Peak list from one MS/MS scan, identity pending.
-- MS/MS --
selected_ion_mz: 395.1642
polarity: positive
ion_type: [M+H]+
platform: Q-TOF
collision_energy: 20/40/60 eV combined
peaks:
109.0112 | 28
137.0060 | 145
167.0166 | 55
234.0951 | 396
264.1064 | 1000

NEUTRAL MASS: 394.1562
FORMULA: C19H26N2O5S
SMILES: O=C(OCC1CCCCN1C(=O)c1cc2c(s1)CCOC2)N1CCOCC1
